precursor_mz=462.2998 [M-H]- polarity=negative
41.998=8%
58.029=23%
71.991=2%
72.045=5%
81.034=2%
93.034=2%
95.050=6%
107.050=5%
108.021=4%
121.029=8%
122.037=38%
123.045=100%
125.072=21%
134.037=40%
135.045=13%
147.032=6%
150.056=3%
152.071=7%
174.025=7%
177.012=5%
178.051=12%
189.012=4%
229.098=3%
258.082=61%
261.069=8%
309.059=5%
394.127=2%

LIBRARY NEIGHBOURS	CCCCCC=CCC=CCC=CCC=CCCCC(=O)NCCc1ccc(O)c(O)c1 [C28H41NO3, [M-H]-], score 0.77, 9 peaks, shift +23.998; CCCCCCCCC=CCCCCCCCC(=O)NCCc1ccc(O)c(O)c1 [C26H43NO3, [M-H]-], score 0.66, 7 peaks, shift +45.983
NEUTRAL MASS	463.3086
FORMULA	C30H41NO3
FRAGMENTS	135.045 C8H7O2-, 134.037 C8H6O2-, 123.045 C7H7O2-, 122.037 C7H6O2-, 58.029 C2H4NO-
SMILES	CCC=CCC=CCC=CCC=CCC=CCC=CCCC(=O)NCCc1ccc(O)c(O)c1
NAME	dopamine-C22:6
INSTRUMENT	Orbitrap ID-X
COLLISION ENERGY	60% (normalized)
